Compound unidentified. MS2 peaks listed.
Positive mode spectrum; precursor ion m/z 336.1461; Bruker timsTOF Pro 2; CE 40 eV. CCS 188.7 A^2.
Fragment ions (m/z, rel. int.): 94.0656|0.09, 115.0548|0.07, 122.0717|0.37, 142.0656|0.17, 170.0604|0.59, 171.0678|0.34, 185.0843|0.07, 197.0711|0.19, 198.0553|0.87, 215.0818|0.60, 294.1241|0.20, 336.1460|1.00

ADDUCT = [M+H]+
PRECURSOR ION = C18H18N5O2+
FORMULA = C18H17N5O2
RDBE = 13
GROUPS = amide, benzene ring, pyridine
NAME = 3-(pyridin-4-yloxy)-N-{5H,6H,7H,8H-[1,2,4]triazolo[1,5-a]pyridin-6-yl}benzamide
SMILES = O=C(NC1CCc2ncnn2C1)c1cccc(Oc2ccncc2)c1
